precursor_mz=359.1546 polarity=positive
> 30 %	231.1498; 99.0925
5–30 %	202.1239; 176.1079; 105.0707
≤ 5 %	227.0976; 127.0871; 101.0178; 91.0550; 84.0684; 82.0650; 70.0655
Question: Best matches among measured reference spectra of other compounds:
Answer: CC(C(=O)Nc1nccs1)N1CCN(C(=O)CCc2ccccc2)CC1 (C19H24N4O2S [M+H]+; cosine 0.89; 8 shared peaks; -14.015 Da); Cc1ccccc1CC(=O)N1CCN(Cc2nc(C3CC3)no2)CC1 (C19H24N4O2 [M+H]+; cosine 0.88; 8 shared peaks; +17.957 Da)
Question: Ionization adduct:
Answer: [M+H]+
Question: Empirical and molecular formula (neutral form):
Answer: C18H22N4O2S
Question: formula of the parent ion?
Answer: C18H23N4O2S+
Question: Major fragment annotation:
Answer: 231.1498 C14H19N2O+; 105.0707 C8H9+; 99.0925 C5H11N2+
Question: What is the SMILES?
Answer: C1CN(CC(=O)Nc2nccs2)CCN1C(=O)CCc1ccccc1
Question: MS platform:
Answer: Bruker timsTOF Pro 2
Question: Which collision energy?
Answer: 40 eV
Question: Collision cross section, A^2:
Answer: 176.9
